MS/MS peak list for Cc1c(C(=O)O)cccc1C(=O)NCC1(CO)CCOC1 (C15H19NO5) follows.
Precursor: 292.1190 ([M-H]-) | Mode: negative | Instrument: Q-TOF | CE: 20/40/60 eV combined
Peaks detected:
S (above 30% of base peak): 134.061 [C8H8NO-],248.130 [C14H18NO3-],292.120 [C15H18NO5-]. M (5-30%): 81.035 [C5H5O-],99.046 [C5H7O2-],188.108 [C12H14NO-],200.108 [C13H14NO-],246.113 [C14H16NO3-]. W (below 5%): 218.118 [C13H16NO2-].
Collision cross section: 175.4
